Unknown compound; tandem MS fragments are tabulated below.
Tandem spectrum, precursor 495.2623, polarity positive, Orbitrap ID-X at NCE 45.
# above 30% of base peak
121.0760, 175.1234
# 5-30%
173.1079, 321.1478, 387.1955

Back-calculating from [M+H]+, 495.2623 - 1.0073 yields a neutral mass of 494.2550 Da.
Got 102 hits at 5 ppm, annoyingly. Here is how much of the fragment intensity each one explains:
C22H35ClF4N6 +0.5 ppm, 100%
C26H39ClN2O5 +0.6 ppm, 100%
C25H31FN8O2 -0.8 ppm, 100%
C25H39N2O6P +0.9 ppm, 100%
C28H30N8O +1.5 ppm, 100%
Tied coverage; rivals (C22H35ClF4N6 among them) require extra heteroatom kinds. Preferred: C28H30N8O, +1.5 ppm, RDBE 18.
Top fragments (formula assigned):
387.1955 C22H23N6O+, loss of C6H8N2
321.1478 C17H17N6O+, loss of C11H14N2
175.1234 C11H15N2+, loss of C17H16N6O
173.1079 C11H13N2+, loss of C17H18N6O
121.0760 C7H9N2+, loss of C21H22N6O
Observed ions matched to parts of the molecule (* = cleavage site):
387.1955 *CCC(CC*)n1ncc2c(N3CCOCC3)nc(-c3ccc4[nH]ccc4c3)nc21
321.1478 *n1ncc2c(N3CCOCC3)nc(-c3ccc4[nH]ccc4c3)nc21
175.1234 *C1CCN(Cc2cccnc2)CC1
173.1079 *C1CCN(Cc2cccnc2)CC1
Formula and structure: C28H30N8O; c1cncc(CN2CCC(n3ncc4c(N5CCOCC5)nc(-c5ccc6[nH]ccc6c5)nc43)CC2)c1
Similar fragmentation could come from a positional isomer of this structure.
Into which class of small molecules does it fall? Organoheterocyclic compounds > Indoles and derivatives > Indoles
